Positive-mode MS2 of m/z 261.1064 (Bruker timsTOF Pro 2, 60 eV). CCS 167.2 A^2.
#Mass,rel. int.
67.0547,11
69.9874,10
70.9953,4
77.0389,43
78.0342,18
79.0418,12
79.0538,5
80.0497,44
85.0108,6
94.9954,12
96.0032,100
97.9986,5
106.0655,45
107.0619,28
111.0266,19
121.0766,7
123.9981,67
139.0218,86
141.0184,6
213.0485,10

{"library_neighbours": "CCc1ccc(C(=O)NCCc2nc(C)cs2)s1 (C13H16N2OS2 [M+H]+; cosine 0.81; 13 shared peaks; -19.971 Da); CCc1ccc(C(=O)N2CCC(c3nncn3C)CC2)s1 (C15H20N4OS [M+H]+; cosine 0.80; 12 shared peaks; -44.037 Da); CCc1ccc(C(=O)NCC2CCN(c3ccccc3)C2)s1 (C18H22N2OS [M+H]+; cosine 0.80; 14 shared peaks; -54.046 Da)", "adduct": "[M+H]+", "neutral_mass": "260.0983", "formula": "C14H16N2OS", "smiles": "CCc1ccc(C(=O)NC(C)c2cccnc2)s1"}
